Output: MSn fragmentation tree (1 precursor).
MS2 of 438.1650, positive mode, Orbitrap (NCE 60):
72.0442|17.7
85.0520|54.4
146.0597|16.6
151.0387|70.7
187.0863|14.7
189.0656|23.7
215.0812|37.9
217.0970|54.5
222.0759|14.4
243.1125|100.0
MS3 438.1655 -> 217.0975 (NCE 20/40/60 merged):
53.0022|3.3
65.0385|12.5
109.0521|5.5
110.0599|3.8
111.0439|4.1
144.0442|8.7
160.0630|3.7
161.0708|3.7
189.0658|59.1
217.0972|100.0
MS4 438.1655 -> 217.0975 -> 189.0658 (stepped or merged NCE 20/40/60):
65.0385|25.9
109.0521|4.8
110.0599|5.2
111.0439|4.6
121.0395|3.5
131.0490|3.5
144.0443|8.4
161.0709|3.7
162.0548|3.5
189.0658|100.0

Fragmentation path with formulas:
C23H24N3O6+ -(C11H11NO4)-> C12H13N2O2+ -(C2H4)-> C10H9N2O2+
Adduct	[M+H]+
Formula	C23H23N3O6
Smiles	CCOc1ccc(-c2ccc(=O)n(CCNC(=O)COc3ccc4c(c3)OCO4)n2)cc1
